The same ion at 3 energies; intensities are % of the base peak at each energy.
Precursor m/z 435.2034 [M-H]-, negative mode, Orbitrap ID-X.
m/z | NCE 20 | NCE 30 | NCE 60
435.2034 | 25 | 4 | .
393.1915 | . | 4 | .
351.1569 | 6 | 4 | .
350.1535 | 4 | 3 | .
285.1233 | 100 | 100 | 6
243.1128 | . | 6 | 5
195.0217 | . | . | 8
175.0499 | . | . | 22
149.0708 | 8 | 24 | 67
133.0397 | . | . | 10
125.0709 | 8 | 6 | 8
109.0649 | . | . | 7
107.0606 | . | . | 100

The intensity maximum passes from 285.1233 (C16H17N2O3-) at low energy to 107.0606 (C6H7N2-) at high energy.
FRAGMENTS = 285.1233 C16H17N2O3-; 175.0499 C9H7N2O2-; 149.0708 C8H9N2O-; 107.0606 C6H7N2-
FORMULA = C24H28N4O4
SMILES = CC(=O)Nc1cccc(NC(=O)C2CCC(C(=O)Nc3cccc(NC(C)=O)c3)CC2)c1
